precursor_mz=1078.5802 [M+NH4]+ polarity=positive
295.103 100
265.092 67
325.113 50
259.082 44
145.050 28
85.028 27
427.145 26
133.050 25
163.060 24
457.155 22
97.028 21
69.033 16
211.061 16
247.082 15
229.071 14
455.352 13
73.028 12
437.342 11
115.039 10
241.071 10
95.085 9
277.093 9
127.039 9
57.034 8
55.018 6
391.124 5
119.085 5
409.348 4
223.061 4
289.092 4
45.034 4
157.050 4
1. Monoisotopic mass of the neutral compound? 1060.5454
2. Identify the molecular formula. C52H84O22
3. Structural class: Terpene glycosides
4. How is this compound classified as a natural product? Terpenoids > Triterpenoids
5. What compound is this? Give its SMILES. CC1(C)CCC2(C(=O)O)C(O)CC3(C)C(=CCC4C5(C)CCC(OC6OC(COC7OCC(O)C(O)C7OC7OCC(O)C(O)C7O)C(O)C(O)C6OC6OC(CO)C(O)C(O)C6O)C(C)(C)C5CCC43C)C2C1
6. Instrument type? Orbitrap ID-X, MSn scans merged into one pseudo-MS2
7. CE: NCE 15/20/40/60 merged
